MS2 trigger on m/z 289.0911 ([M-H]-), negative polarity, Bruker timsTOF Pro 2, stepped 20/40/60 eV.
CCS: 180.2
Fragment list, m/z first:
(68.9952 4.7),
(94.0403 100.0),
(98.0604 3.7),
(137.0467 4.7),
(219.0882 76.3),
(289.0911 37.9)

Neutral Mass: 290.0991
Precursor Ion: C11H12F3N4O2-
Fragments: 219.0882 C10H11N4O2-, 137.0467 C5H5N4O-, 98.0604 C5H8NO-, 94.0403 C4H4N3-, 68.9952 CF3-
Formula: C11H13F3N4O2
Rdbe: 6
Groups: alcohol; urea; piperidine; pyrimidine; trifluoromethyl
Smiles: O=C(Nc1ccncn1)N1CCC(O)(C(F)(F)F)CC1
